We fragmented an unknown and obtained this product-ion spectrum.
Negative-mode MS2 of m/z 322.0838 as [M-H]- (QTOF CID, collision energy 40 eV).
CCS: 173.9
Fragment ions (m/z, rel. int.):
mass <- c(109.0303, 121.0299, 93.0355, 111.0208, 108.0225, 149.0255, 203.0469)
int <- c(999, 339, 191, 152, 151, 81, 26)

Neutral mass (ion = [M-H]-): 322.0838 + 1.0073 = 323.0911 Da.
Neutral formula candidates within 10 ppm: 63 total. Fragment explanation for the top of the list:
C10H13N9O2S -0.7 ppm, 100%
C17H13N3O4 +1.5 ppm, 100%
C11H19Cl2N5O2 -1.6 ppm, 100%
Fragment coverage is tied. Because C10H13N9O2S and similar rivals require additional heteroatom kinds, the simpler C17H13N3O4 is chosen (+1.5 ppm; RDBE 13).
So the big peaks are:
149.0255 C8H5O3-, loss of C9H7N3O
121.0299 C7H5O2-, loss of C10H7N3O2
109.0303 C6H5O2-, loss of C11H7N3O2
93.0355 C6H5O-, loss of C11H7N3O3
Everything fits O=C(Nc1nonc1-c1ccccc1)C1COc2ccccc2O1, a C17H13N3O4 molecule.
